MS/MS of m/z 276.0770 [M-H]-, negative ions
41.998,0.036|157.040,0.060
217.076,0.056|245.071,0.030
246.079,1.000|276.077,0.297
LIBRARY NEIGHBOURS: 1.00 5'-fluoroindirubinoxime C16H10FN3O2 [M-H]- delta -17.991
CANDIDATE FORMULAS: C11H12ClN7 (0.0 ppm), C13H15ClF3N (-0.8 ppm), C8H12F5N3O2 (-2.5 ppm), C16H11N3O2 (-3.1 ppm), C9H16FN5S2 (+4.2 ppm); 15 CHNOPSFCl formulas within 5 ppm
FORMULA: C16H11N3O2
RDBE: 13
GROUPS: benzene ring, indole
SMILES: O=Nc1c(-c2c(O)[nH]c3ccccc23)[nH]c2ccccc12
NAME: INDIRUBIN-3'-MONOXIME
INSTRUMENT: Orbitrap ID-X
COLLISION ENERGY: stepped or merged NCE 20/30/60
